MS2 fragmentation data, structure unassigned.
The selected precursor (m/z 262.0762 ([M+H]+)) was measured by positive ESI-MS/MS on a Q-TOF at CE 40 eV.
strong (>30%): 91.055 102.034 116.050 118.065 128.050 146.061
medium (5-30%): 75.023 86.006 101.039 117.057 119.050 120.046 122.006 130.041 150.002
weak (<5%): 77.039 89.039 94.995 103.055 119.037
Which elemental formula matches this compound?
C11H11N5OS
Proposed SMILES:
Cn1nnnc1SCCOc1ccc(C#N)cc1
